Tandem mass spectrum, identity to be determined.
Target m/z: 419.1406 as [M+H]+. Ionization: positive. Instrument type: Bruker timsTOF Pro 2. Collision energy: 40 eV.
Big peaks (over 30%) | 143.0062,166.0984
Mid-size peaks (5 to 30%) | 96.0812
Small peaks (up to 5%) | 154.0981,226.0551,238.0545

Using [M+H]+, the arithmetic 419.1406 - 1.0073 gives 418.1333 Da for M.
We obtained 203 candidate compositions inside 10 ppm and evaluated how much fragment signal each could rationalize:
C15H22N4O10 -0.6 ppm, 100%
C11H18F4N8O5 -0.7 ppm, 100%
C19H20ClFN6O2 +3.1 ppm, 100%
Equally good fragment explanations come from C19H20ClFN6O2 and C15H22N4O10. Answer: C19H20ClFN6O2, with +3.1 ppm error and RDBE 12.
Fragment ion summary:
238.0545 C11H10ClFN3+, loss of C8H11N3O2
226.0551 C10H10ClFN3+, loss of C9H11N3O2
143.0062 C7H5ClF+, loss of C12H16N6O2
Product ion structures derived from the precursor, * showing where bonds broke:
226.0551 *Nc1ccnn1Cc1ccc(Cl)c(F)c1
143.0062 *Cc1ccc(Cl)c(F)c1
Formula C19H20ClFN6O2 - structure O=C(Cn1nc2n(c1=O)CCCCC2)Nc1ccnn1Cc1ccc(Cl)c(F)c1.
